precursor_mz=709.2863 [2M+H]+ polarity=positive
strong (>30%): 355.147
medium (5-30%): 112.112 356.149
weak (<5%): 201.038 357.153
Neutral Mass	354.1391
Formula	C17H20F2N2O4
Fragments	112.112 C7H14N+
Smiles	O=C(NCc1cc2c(cc1OC(F)F)OCO2)NCC1(C2CC2)CC1
Instrument	Bruker timsTOF Pro 2
Collision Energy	20 eV
Ccs	257.3
